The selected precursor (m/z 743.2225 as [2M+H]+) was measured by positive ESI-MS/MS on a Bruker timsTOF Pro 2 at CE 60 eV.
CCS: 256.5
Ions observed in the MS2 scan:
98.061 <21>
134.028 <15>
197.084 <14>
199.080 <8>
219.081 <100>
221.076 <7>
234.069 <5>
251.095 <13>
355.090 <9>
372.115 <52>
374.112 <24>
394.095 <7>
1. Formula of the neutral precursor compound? C16H22ClN3O3S
2. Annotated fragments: 372.115 C16H23ClN3O3S+, 134.028 C4H8NO2S+, 98.061 C5H8NO+
3. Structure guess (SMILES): O=C(CCN1CCCS1(=O)=O)N1CCNCC1c1cccc(Cl)c1
